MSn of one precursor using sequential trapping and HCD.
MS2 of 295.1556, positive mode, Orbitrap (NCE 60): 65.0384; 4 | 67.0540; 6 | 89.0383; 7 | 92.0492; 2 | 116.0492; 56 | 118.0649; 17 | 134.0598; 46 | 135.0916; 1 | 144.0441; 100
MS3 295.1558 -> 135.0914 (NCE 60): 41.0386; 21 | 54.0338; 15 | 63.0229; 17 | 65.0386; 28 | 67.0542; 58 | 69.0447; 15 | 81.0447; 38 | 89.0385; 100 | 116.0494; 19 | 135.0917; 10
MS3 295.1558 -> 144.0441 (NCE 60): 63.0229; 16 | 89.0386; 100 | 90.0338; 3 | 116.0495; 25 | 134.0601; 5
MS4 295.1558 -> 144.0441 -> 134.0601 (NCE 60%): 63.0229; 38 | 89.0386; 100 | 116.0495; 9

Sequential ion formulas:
C17H19N4O+ -(C9H8N2O)-> C8H11N2+
C17H19N4O+ -(C8H13N3)-> C9H6NO+
adduct	[M+H]+
formula	C17H18N4O
smiles	O=C(NC1CC(Cn2cccn2)C1)c1cc2ccccn2c1
